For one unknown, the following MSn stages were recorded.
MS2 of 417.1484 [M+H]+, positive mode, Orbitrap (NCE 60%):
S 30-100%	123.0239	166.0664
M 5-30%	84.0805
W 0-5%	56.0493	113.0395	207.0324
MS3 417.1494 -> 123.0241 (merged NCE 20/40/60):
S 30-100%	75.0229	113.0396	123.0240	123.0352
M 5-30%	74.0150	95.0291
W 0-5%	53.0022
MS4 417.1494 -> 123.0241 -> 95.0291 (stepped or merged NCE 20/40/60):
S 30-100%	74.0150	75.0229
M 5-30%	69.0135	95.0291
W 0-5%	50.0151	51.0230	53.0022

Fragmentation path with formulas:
C21H23ClFN4O2+ -(C14H19ClN4O)-> C7H4FO+ -(CO)-> C6H4F+
Q: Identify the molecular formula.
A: C21H22ClFN4O2
Q: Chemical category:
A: Benzenoids > Benzene and substituted derivatives > Benzoic acids and derivatives
Q: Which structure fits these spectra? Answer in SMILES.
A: [nH]1c(=O)n(C2CCN(CCNC(=O)c3ccc(F)cc3)CC2)c2ccc(Cl)cc12
Q: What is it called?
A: Halopemide
